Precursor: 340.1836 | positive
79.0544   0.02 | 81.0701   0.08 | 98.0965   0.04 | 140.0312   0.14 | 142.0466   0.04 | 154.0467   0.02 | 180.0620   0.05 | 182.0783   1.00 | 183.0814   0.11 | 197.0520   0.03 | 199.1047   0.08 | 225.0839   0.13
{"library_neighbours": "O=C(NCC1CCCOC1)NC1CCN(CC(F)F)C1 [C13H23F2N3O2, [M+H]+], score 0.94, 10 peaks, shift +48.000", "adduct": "[M+H]+", "neutral_mass": "339.1758", "formula": "C17H23F2N3O2", "fragments": "225.0839 C11H11F2N2O+; 182.0783 C10H10F2N+; 140.0312 C7H4F2N+", "smiles": "O=C(NCC1CCCC1O)NC1CCN(c2ccc(F)cc2F)C1", "name": "1-[1-(2,4-difluorophenyl)pyrrolidin-3-yl]-3-[(2-hydroxycyclopentyl)methyl]urea", "instrument": "Bruker timsTOF Pro 2", "collision_energy": "40 eV", "ccs": "181.2"}
